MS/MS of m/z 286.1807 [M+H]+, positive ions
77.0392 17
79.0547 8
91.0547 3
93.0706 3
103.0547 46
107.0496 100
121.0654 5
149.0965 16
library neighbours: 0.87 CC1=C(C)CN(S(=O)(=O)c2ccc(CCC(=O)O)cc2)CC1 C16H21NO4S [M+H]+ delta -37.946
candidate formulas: C13H26F3NS (-1.3 ppm), C9H25FN5O2P (+1.5 ppm), C18H23NO2 (+1.9 ppm), C8H21F2N7O2 (+3.3 ppm); 13 CHNOPSFCl formulas within 10 ppm
formula: C18H23NO2
precursor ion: C18H24NO2+
fragments: 107.0496 C7H7O+; 103.0547 C8H7+; 77.0392 C6H5+
smiles: CC(C)Oc1cccc(CNC(CO)c2ccccc2)c1
name: 2-phenyl-2-({[3-(propan-2-yloxy)phenyl]methyl}amino)ethan-1-ol
instrument: Bruker timsTOF Pro 2
collision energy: 40 eV
ccs: 176.3
